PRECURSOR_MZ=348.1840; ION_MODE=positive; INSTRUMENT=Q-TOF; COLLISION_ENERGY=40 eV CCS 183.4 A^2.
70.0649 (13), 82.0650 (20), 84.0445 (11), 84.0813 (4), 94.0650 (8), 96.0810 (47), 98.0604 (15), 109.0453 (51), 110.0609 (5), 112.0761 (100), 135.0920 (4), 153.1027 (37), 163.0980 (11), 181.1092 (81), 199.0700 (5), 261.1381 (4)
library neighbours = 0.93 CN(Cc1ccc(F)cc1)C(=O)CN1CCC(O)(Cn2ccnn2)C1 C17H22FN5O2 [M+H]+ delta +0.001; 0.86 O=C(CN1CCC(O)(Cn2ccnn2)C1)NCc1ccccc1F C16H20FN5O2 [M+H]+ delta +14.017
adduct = [M+H]+
neutral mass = 347.1758
formula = C17H22FN5O2
fragments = 153.1027 C8H13N2O+, 112.0761 C6H10NO+, 109.0453 C7H6F+, 96.0810 C6H10N+, 82.0650 C5H8N+
smiles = C1(O)(Cn2ccnn2)CCN(CC(=O)N(C)Cc2ccccc2F)C1
